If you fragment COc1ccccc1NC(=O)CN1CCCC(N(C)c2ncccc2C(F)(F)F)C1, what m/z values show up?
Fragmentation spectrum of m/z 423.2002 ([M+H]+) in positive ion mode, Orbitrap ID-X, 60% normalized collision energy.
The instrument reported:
[
96.0803	100
112.0753	12
136.0753	11
124.0753	6
84.0804	5
201.0630	4
217.1335	3
68.0491	3
69.0695	2
]
